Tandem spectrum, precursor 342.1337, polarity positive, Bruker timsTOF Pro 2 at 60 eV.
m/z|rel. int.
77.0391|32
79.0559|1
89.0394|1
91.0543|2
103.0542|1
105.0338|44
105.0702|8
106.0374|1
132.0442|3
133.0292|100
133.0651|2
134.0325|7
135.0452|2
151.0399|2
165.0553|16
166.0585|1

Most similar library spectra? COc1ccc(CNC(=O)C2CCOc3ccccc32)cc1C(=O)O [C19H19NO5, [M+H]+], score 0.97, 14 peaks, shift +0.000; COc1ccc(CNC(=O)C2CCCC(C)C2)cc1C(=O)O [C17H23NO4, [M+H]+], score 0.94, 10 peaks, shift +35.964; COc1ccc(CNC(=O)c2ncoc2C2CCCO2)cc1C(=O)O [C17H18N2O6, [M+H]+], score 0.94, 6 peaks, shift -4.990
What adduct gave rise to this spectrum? [M+H]+
Give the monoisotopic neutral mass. 341.1263
Formula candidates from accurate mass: C19H19NO5 (+0.3 ppm), C11H21ClFN5O4 (-0.5 ppm), C20H20FNOS (+4.3 ppm), C13H28NO3PS2 (+4.7 ppm), C12H16FN7O4 (+4.8 ppm); 62 CHNOPSFCl formulas within 10 ppm
Give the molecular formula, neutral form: C19H19NO5
What's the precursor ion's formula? C19H20NO5+
Which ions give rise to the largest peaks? 165.0553 C9H9O3+, 133.0292 C8H5O2+, 105.0702 C8H9+, 105.0338 C7H5O+, 77.0391 C6H5+
Diagnostic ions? 135.0452 = methylenedioxybenzyl or methoxybenzoyl; 105.0338 = benzoyl; 91.0543 = benzyl/tropylium; 77.0391 = phenyl
Functional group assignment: carboxylic acid, amide, methoxy, benzene ring
Compound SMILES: COc1ccc(CNC(=O)C2COc3ccccc3C2)cc1C(=O)O
Name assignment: 5-{[(3,4-dihydro-2H-1-benzopyran-3-yl)formamido]methyl}-2-methoxybenzoic acid
